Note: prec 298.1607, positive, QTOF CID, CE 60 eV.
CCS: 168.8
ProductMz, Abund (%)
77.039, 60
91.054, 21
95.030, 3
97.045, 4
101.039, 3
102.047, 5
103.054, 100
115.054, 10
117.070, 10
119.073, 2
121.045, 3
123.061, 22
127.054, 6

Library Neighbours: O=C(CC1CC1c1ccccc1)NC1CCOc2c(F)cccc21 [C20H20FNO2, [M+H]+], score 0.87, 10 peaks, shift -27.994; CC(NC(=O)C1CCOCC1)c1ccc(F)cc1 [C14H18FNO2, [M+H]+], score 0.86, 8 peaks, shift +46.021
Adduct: [M+H-NH3]+
Formula: C19H23FN2O
Smiles: c1ccccc1C(N)CCC(=O)N(C)C(C)c1ccccc1F
